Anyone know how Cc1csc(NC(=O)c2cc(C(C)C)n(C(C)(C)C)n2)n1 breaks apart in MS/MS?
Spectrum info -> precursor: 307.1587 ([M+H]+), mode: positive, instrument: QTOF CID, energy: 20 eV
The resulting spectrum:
115.0333 / 6
137.0720 / 12
251.0971 / 100
307.1595 / 21
